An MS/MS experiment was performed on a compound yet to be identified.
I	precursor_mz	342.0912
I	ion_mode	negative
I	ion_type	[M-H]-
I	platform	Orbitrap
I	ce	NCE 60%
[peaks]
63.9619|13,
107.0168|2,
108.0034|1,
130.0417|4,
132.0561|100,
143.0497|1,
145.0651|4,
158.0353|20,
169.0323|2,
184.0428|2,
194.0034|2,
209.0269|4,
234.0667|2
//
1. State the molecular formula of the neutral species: C17H17N3O3S
2. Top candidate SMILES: c1cccc2nc(NC(=O)c3ccccc3S(=O)(=O)CCC)[nH]c12
